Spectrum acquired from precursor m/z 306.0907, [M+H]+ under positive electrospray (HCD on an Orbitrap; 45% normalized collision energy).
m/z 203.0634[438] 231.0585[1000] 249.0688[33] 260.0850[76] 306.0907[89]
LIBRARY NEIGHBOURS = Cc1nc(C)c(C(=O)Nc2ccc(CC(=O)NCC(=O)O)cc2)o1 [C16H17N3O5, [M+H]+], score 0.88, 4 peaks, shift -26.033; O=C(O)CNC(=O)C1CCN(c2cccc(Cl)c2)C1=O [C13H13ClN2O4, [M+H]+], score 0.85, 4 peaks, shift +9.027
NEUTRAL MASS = 305.0834
FORMULA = C14H15N3O3S
FRAGMENTS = 260.0850 C13H14N3OS+; 249.0688 C12H13N2O2S+; 231.0585 C12H11N2OS+; 203.0634 C11H11N2S+
SMILES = Nc1c(C(=O)NCC(=O)O)sc2nc3c(cc12)CCCC3
